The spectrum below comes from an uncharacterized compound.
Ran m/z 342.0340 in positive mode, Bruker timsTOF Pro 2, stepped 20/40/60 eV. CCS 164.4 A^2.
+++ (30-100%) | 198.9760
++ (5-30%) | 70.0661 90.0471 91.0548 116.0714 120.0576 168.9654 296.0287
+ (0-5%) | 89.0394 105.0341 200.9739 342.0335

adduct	[M+H]+
formula	C14H16BrNO4
smiles	COc1ccc(Br)c(CC(=O)NC2(C(=O)O)CCC2)c1
